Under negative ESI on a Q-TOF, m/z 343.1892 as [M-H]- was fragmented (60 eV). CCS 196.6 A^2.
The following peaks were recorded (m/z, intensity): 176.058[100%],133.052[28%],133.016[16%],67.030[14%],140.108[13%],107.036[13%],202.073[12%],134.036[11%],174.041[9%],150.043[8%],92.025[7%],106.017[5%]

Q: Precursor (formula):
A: C17H23N6O2-
Q: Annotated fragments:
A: 202.073 C9H8N5O-, 176.058 C7H6N5O-, 140.108 C8H14NO-, 133.016 C5HN4O-, 107.036 C4H3N4-
Q: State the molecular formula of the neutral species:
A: C17H24N6O2
Q: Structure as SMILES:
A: O=C(CCC1CCCC1)N1CCN(c2nc(=O)c3cn[nH]c3[nH]2)CC1
